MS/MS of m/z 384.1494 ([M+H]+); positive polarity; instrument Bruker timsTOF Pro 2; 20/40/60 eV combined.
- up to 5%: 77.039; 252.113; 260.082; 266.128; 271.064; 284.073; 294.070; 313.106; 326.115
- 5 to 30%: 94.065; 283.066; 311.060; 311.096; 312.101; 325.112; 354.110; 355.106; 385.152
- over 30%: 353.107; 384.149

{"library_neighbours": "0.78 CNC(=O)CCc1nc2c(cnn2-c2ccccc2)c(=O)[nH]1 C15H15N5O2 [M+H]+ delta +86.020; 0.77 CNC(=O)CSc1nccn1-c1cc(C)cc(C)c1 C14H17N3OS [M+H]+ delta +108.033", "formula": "C19H21N5O2S", "diagnostic_ions": "77.039 = phenyl", "smiles": "CNC(=O)CSc1nc2nn(-c3ccccc3)c(=O)c-2c2n1CCCCC2"}
